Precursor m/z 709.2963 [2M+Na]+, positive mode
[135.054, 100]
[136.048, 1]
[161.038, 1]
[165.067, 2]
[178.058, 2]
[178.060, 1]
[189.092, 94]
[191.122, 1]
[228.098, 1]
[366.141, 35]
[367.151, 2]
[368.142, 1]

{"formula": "C18H21N3O4", "smiles": "Cc1nc(NC(=O)NC(c2ccc3c(c2)OCCO3)C2CC2)oc1C", "instrument": "Bruker timsTOF Pro 2", "collision_energy": "60 eV", "ccs": "270.8"}
